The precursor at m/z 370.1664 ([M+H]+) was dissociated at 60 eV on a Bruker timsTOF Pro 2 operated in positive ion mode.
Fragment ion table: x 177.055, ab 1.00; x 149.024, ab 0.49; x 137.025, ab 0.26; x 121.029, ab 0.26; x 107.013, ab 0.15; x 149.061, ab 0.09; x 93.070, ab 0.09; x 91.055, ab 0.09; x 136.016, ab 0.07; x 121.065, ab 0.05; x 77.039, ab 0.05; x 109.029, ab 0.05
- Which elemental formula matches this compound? C21H23NO5
- Give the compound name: 2-{[(3,4-dihydro-2H-1,5-benzodioxepin-7-yl)formamido]methyl}-2-phenylbutanoic acid
- Connectivity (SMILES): CCC(CNC(=O)c1ccc2c(c1)OCCCO2)(C(=O)O)c1ccccc1
